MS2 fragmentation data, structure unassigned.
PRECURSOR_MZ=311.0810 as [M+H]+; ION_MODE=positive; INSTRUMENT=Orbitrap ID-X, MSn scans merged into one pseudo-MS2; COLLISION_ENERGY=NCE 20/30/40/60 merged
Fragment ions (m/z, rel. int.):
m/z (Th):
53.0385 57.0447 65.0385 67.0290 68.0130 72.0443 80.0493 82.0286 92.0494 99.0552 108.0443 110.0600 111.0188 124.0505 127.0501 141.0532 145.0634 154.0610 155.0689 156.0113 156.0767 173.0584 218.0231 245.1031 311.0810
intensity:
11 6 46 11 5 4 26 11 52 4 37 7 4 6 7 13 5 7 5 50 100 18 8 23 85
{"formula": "C12H14N4O4S", "class": "Benzenoids > Benzene and substituted derivatives > Benzenesulfonamides", "smiles": "COc1cc(NS(=O)(=O)c2ccc(N)cc2)nc(OC)n1", "name": "sulfadimethoxine"}
